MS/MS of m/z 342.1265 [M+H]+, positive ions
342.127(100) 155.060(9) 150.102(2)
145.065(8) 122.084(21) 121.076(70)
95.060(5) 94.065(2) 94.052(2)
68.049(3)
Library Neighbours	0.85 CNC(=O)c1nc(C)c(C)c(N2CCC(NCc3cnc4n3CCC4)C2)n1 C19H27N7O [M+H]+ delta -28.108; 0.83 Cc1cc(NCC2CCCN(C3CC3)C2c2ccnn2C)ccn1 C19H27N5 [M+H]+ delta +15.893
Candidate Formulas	C10H20F5N3O2S (-1.2 ppm), C15H17F2N3O4 (+1.5 ppm), C18H19N3O2S (-1.7 ppm), C26H15N (-3.6 ppm), C18H16FN3O3 (+4.8 ppm); 33 CHNOPSFCl formulas within 5 ppm
Formula	C18H19N3O2S
Fragments	122.084 C7H10N2+, 121.076 C7H9N2+, 95.060 C5H7N2+
Smiles	Cc1cnn(CC2CN(S(=O)(=O)c3cccc4ccccc34)C2)c1
Instrument	Orbitrap ID-X
Collision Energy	merged NCE 20/45/60
